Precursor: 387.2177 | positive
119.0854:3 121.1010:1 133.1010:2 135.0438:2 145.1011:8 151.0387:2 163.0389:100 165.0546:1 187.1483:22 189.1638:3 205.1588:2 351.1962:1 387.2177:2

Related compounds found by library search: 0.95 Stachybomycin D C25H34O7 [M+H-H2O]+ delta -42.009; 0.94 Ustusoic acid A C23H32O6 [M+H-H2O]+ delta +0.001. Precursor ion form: [M+H-H2O]+. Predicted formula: C23H32O6. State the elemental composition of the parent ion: C23H31O5+. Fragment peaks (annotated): 189.1638 C14H21+; 187.1483 C14H19+; 163.0389 C9H7O3+; 145.1011 C11H13+. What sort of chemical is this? Organoheterocyclic compounds / Benzofurans. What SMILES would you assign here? CC1CCC2C(C)(C)C(O)C(O)CC2(C)C12Cc1c(O)cc(CO)c(C=O)c1O2. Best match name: Mer NF5003B. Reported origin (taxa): Stachybotrys chartarum. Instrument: Orbitrap ID-X. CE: NCE 45%.
